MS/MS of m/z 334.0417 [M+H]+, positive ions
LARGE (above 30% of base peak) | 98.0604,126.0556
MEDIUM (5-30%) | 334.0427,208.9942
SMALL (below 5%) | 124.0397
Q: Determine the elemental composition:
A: C15H12ClN3O2S
Q: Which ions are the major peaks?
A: 208.9942 C9H6ClN2S+; 98.0604 C5H8NO+
Q: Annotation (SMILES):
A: CN1CC(c2nc(-c3sc4ccccc4c3Cl)no2)CC1=O
Q: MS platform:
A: Bruker timsTOF Pro 2
Q: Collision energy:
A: 20 eV
Q: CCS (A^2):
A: 181.1
